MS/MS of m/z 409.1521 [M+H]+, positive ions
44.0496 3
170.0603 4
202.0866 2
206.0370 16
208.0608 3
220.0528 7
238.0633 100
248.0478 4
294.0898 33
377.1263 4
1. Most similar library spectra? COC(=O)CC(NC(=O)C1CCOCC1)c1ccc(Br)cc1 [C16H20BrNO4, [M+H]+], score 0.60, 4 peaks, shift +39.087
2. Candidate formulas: C22H16N8O (+0.3 ppm), C20H25ClN2O5 (-0.9 ppm), C16H29ClF3O4P (+1.0 ppm), C14H30Cl2N2O7 (+4.5 ppm); 86 CHNOPSFCl formulas within 5 ppm
3. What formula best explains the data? C20H25ClN2O5
4. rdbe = 9
5. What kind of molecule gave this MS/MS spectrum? Organoheterocyclic compounds > Pyridines and derivatives > Hydropyridines
6. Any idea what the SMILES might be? CCOC(=O)C1=C(COCCN)NC(C)=C(C(=O)OC)C1c1ccccc1Cl
7. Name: Levamlodipine
8. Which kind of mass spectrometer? Orbitrap ID-X
9. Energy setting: NCE 20
